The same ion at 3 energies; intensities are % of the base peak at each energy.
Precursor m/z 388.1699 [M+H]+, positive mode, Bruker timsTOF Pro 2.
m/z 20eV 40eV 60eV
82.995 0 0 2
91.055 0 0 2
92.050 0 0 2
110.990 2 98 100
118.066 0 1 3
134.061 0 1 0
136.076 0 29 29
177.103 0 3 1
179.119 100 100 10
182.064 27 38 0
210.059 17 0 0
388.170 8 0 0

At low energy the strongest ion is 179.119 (C10H15N2O+), but at high energy 110.990 (C5H3OS+) outgrows it.
- Which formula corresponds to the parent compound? C20H25N3O3S
- Which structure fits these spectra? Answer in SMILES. CC(C)C(NC(=O)c1cccs1)C(=O)N1CCN(c2ccccc2O)CC1
